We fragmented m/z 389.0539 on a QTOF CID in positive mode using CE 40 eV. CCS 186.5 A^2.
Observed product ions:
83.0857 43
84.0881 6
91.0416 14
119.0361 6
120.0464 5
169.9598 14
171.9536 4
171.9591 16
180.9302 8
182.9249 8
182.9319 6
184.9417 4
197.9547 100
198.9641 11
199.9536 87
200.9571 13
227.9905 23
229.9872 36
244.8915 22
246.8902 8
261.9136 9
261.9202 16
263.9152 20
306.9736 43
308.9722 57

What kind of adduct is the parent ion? [M+H]+
What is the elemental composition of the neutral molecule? C15H21BrN2O3S
Moieties: amide; sulfonamide; benzene ring; aryl bromide
Assigned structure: CN(C)S(=O)(=O)c1cc(C(=O)NC2CCCCC2)ccc1Br
Compound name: 4-bromo-N-cyclohexyl-3-(dimethylsulfamoyl)benzamide
